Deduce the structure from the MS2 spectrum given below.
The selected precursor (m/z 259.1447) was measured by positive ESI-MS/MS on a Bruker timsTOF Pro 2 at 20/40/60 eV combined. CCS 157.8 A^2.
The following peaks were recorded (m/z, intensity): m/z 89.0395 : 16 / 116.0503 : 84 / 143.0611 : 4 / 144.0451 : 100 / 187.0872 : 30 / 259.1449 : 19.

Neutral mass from [M+H]+: 259.1447 - 1.0073 = 258.1374 Da.
The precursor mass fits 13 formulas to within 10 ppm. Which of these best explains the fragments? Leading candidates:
C6H20FN6O2P +1.9 ppm, 100%
C15H18N2O2 +2.3 ppm, 100%
C10H19ClN6 +5.6 ppm, 56%
C8H15FN8O +8.3 ppm, 64%
Candidate C15H18N2O2 preferred (+2.3 ppm, RDBE 8); candidates such as C6H20FN6O2P achieve the same coverage only with more heteroatom kinds.
How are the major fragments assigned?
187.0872 C11H11N2O+, loss of C4H8O
144.0451 C9H6NO+, loss of C6H13NO
143.0611 C9H7N2+, loss of C6H12O2
116.0503 C8H6N+, loss of C7H13NO2
Which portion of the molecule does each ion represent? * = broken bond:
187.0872 *CCN(*)C(=O)c1cccc2[nH]ccc12
144.0451 *C(=O)c1cccc2[nH]ccc12
116.0503 *c1cccc2[nH]ccc12
The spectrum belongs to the C15H18N2O2 compound CC1(C)COCCN1C(=O)c1cccc2[nH]ccc12.
